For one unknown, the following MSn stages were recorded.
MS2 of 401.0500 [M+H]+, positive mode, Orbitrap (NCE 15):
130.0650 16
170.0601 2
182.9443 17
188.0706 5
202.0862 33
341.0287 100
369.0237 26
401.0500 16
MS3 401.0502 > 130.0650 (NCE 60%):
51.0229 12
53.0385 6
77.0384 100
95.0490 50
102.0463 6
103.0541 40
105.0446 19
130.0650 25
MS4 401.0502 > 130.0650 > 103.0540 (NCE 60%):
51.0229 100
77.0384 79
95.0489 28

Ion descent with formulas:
C19H18BrN2O3+ -(C10H10BrNO3)-> C9H8N+ -(CHN)-> C8H7+
{"formula": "C19H17BrN2O3", "smiles": "COC(=O)C(Cc1c[nH]c2ccccc12)NC(=O)c1ccc(Br)cc1"}
